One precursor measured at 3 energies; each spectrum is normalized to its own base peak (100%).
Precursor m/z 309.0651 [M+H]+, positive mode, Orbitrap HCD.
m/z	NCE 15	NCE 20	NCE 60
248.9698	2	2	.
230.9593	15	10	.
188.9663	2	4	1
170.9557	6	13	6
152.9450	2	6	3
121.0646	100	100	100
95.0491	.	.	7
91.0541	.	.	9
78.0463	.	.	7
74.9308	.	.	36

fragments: 121.0646 C8H9O+
formula: C12H12N4O4S
name: AR-A014418
smiles: COc1ccc(CNC(=O)Nc2ncc([N+](=O)[O-])s2)cc1
